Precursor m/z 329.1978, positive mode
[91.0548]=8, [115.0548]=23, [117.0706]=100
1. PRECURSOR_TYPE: [M+H]+
2. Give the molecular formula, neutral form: C18H24N4O2
3. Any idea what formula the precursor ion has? C18H25N4O2+
4. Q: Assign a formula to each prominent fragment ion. 117.0706 C9H9+; 115.0548 C9H7+; 91.0548 C7H7+
5. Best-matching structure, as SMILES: C(C)n1c(C2CC(OC)CN2CC=Cc2ccccc2)n[nH]c1=O
6. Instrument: Bruker timsTOF Pro 2
7. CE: 40 eV
8. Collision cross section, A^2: 182.0
